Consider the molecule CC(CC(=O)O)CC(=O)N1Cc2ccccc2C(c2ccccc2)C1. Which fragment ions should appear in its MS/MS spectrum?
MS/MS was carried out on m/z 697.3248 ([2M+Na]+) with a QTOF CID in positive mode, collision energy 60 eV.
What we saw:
intense (> 30 %): 82.0654 [C5H8N+]; 152.0670 [C6H11NNaO2+]; 232.1120 [C17H14N+]; 267.0996 [C15H16NaO3+]; 284.1033 [C18H15NNaO+]; 360.1520
CCS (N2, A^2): 251.4
